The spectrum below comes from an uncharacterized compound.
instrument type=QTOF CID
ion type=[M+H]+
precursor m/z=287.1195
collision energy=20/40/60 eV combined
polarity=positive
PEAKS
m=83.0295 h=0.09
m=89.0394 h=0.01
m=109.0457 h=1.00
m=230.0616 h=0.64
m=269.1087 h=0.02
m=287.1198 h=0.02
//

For [M+H]+ the neutral molecule weighs 287.1195 - 1.0073 = 286.1122.
10 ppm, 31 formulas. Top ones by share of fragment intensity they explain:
C16H15FN2O2 +1.6 ppm, 100%
C11H15F5N2O +6.2 ppm, 100%
C9H12F2N8O +7.0 ppm, 100%
Peak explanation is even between C16H15FN2O2 and C11H15F5N2O. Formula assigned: C16H15FN2O2 (+1.6 ppm, RDBE 10).
Fragment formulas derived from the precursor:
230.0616 C13H9FNO2+, loss of C3H7N
109.0457 C7H6F+, loss of C9H10N2O2; fluorobenzyl
Matched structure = N-cyclopropyl-2-[(2-fluorophenyl)methoxy]pyridine-3-carboxamide, C16H15FN2O2, O=C(NC1CC1)c1cccnc1OCc1ccccc1F
